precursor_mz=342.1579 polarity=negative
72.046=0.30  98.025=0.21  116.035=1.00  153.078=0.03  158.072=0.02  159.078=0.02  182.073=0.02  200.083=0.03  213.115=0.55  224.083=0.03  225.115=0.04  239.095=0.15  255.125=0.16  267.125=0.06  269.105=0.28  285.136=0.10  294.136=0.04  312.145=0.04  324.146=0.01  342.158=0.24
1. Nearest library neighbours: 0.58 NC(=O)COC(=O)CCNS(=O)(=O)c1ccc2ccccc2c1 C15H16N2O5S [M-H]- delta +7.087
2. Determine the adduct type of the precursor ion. [M-H]-
3. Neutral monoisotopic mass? 343.1644
4. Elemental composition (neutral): C17H21N5O3
5. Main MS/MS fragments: 269.105 C14H13N4O2-; 213.115 C12H13N4-; 72.046 C3H6NO-
6. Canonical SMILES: CNC(=O)CC(=O)N1CCOCC1c1ncnn1Cc1ccccc1
7. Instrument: Bruker timsTOF Pro 2
8. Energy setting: 20 eV
9. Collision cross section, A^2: 180.7
